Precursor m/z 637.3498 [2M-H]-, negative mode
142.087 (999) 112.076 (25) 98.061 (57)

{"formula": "C18H25NO4", "fragments": "142.087 C7H12NO2-; 98.061 C5H8NO-", "smiles": "CCC(CNC(=O)C1CCOC(C)C1)(C(=O)O)c1ccccc1", "name": "2-{[(2-methyloxan-4-yl)formamido]methyl}-2-phenylbutanoic acid", "instrument": "Bruker timsTOF Pro 2", "collision_energy": "60 eV", "ccs": "250.9"}
